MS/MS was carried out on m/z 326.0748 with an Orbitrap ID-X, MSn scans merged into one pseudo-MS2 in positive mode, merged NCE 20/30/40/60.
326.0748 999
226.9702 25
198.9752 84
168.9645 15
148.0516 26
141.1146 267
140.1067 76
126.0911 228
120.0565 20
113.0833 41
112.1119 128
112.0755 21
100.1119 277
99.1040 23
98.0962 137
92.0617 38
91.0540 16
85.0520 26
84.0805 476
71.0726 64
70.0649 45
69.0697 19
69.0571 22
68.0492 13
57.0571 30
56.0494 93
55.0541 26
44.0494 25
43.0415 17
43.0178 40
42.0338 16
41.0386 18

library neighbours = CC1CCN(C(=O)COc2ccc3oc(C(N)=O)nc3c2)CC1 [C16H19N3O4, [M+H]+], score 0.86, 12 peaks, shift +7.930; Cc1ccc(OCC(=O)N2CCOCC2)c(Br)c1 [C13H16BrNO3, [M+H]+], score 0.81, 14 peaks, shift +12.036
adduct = [M+H]+
formula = C15H20BrNO2
fragments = 141.1146 C8H15NO+; 100.1119 C6H14N+; 84.0805 C5H10N+
smiles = Cc1cc(OCC(=O)N2CCC(C)CC2)ccc1Br
